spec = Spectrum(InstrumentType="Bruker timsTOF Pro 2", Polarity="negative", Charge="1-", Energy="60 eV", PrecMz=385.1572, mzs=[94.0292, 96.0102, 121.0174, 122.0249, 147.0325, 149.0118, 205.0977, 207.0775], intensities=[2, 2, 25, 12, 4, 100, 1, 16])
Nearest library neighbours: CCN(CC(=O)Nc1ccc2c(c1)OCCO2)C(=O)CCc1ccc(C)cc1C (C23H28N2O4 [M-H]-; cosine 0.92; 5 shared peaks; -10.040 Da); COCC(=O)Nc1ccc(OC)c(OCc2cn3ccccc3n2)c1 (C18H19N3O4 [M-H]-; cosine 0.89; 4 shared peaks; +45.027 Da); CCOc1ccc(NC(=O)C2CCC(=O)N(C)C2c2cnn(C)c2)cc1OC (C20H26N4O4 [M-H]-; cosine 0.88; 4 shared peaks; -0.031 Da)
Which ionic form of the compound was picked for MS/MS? [M-H]-
Monoisotopic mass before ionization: 386.1642
Possible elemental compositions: C21H23FN2O4 (+0.8 ppm), C16H29F2O6P (-6.5 ppm), C17H25F2N4O2P (-10.0 ppm); 105 CHNOPSFCl formulas within 10 ppm
Neutral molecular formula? C21H23FN2O4
Which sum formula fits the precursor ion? C21H22FN2O4-
MS2 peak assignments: 207.0775 C10H11N2O3-; 149.0118 C7H3NO3-; 147.0325 C8H5NO2-; 122.0249 C6H4NO2-; 121.0174 C6H3NO2-
Proposed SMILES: c1(F)ccc(CCC(=O)N(CC)CC(=O)Nc2ccc3c(c2)OCCO3)cc1
